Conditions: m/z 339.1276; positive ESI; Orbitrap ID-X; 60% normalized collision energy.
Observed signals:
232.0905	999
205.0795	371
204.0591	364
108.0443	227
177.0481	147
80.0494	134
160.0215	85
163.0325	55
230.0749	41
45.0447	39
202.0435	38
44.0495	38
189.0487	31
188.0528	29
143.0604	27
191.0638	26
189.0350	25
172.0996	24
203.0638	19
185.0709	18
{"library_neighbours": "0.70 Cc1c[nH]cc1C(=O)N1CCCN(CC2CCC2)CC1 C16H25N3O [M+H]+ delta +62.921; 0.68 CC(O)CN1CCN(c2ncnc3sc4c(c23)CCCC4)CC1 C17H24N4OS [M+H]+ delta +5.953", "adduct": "[M+H]+", "formula": "C18H18N4OS", "fragments": "232.0905 C12H14N3S+, 204.0591 C10H10N3S+, 108.0443 C6H6NO+", "rdbe": "12", "smiles": "c1cnc2c(c1)CN(c1ncnc3sc4c(c13)CCCC4)CCO2"}
